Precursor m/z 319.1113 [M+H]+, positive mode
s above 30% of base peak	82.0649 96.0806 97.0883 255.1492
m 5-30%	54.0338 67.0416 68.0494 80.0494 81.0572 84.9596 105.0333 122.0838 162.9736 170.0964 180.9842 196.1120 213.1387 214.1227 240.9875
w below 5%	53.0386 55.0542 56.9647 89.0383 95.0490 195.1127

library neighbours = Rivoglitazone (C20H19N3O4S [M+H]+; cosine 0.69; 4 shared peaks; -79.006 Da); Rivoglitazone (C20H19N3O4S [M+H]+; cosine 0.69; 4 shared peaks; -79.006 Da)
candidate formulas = C10H17F3N2O6 (+0.5 ppm), C16H18N2O3S (+0.7 ppm), C10H19N6O2PS (+3.9 ppm), C13H16F2N2O5 (+4.1 ppm), C14H23O4PS (-4.5 ppm); 34 CHNOPSFCl formulas within 5 ppm
formula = C16H18N2O3S
fragments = 97.0883 C6H11N+, 96.0806 C6H10N+, 82.0649 C5H8N+, 81.0572 C5H7N+, 80.0494 C5H6N+, 68.0494 C4H6N+, 67.0416 C4H5N+, 54.0338 C3H4N+
rdbe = 9
smiles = Cc1nc(S(=O)(=O)N2CCCC3CC32)c(-c2ccccc2)o1
instrument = Orbitrap ID-X, MSn scans merged into one pseudo-MS2
collision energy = NCE 15/20/40/60 merged
